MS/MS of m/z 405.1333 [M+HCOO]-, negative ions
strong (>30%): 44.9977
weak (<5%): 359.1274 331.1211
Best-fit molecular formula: C18H21ClN4O2
What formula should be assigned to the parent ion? C19H22ClN4O4-
Instrument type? Orbitrap ID-X
CE: NCE 20
